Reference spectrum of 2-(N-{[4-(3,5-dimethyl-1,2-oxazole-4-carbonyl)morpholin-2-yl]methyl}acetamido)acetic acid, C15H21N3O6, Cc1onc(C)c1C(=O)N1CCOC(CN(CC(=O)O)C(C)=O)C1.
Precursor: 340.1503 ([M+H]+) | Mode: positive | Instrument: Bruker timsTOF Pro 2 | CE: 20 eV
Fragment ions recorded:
m/z | intensity | Ion
114.0553 | 0.06 | C5H8NO2+
124.0396 | 0.09 | C6H6NO2+
199.1079 | 0.08 | C9H15N2O3+
223.1080 | 0.10 | C11H15N2O3+
252.1343 | 0.17 | C12H18N3O3+
298.1405 | 1.00 | C13H20N3O5+
322.1407 | 0.05 | C15H20N3O5+
340.1508 | 0.26 | C15H22N3O6+
